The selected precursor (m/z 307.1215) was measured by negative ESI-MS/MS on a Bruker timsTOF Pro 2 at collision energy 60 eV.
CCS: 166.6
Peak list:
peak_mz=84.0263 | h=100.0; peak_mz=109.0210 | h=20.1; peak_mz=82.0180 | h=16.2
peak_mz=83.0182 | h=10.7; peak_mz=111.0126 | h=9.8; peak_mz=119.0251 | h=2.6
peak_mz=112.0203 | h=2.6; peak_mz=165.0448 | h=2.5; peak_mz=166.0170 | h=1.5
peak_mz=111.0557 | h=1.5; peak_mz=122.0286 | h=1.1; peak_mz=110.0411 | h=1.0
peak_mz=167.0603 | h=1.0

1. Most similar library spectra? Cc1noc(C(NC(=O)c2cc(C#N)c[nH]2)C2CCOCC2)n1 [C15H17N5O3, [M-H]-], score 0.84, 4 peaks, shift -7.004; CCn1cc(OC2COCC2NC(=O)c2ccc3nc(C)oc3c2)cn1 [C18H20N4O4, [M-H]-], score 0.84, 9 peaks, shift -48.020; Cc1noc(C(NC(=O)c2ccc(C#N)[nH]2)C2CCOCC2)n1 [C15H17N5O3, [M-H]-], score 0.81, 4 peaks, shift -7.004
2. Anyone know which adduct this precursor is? [M-H]-
3. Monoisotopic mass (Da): 308.1285
4. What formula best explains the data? C14H17FN4O3
5. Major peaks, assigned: 109.0210 C5H2FN2-; 84.0263 C4H3FN-; 83.0182 C4H2FN-
6. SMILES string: CCn1cc(OC2COCC2NC(=O)c2cc(F)c[nH]2)cn1
